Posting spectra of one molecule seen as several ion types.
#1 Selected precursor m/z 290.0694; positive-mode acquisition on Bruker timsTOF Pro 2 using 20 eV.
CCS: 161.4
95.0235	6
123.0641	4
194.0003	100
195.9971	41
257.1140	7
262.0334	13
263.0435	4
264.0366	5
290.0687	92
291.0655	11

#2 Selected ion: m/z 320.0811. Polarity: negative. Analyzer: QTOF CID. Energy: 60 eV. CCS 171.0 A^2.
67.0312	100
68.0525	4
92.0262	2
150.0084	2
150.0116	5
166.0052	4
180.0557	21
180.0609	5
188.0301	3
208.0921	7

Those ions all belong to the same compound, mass 321.0883 from 290.0694 as [M+H-CH3OH]+; 321.0884 from 320.0811 as [M-H]-.
What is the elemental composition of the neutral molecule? C15H16ClN3O3. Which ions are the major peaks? from the [M-H]- precursor, 166.0052 C8H5ClNO-; 150.0116 C8H5ClN-; 67.0312 C3H3N2-. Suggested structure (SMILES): O=C(OC)c1cc(Cl)cc(C)c1NC(=O)c1ccnn1CC.
